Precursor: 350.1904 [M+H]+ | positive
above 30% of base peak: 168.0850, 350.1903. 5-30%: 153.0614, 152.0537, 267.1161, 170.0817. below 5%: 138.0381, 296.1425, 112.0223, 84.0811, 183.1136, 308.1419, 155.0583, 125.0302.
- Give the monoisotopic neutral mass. 349.1824
- Formulas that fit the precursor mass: C18H27N3O2S (+2.1 ppm), C13H27F4N3OS (+5.8 ppm), C11H27F3N5O2P (-6.7 ppm), C13H25F2N7S (-8.3 ppm), C16H26F3N3S (+9.1 ppm); 39 CHNOPSFCl formulas within 10 ppm
- What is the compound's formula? C18H27N3O2S
- What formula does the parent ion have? C18H28N3O2S+
- Structure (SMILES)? CC(NC(=O)C1CC(=O)N(CC2CC2)C1)c1nc(C(C)(C)C)cs1
- Instrument: Bruker timsTOF Pro 2
- Energy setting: 20/40/60 eV combined
- Collision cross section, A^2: 184.7
